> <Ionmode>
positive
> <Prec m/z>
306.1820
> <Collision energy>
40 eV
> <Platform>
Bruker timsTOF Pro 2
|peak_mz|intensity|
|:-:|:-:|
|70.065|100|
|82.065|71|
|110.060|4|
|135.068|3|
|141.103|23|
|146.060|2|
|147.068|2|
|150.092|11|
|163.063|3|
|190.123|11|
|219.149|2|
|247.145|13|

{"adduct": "[M+H]+", "formula": "C16H23N3O3", "groups": "amide, methoxy, tertiary amine, benzene ring, pyrrolidine", "smiles": "c1(C)ccc(OC)c(NC(=O)CN2CCCC2C(=O)NC)c1"}
